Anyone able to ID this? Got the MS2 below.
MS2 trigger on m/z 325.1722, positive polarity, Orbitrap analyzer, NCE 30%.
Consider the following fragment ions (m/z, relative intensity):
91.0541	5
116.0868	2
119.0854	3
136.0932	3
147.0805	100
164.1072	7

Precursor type [M+H]+; M(neutral) = 325.1722 - 1.0073 = 324.1649 Da.
Taking C17H22F2N2O2 from the 17 candidates at 5 ppm (0.0 ppm error, RDBE 7).
The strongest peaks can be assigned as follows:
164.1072 C10H14NO+, loss of C7H9F2NO
147.0805 C10H11O+, loss of C7H12F2N2O
136.0932 C6H12F2N+, loss of C11H11NO2
91.0541 C7H7+, loss of C10H16F2N2O2; benzyl/tropylium
Output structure O=C(NCC1CCOc2ccccc21)NC1CCC(F)(F)CC1, formula C17H22F2N2O2.
